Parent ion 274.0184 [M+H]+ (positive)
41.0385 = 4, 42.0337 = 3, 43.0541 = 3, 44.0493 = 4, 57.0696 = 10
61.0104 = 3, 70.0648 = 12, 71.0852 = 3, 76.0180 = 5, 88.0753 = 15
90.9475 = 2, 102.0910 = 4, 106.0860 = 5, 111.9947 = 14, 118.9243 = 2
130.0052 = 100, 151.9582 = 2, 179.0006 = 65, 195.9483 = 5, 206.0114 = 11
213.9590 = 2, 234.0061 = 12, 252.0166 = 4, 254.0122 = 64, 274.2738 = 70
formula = C10H6ClF2N3O2
smiles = Clc1cccnc1-n1ncc(C(=O)O)c1C(F)F
instrument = Orbitrap ID-X
collision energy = stepped or merged NCE 20/45/60
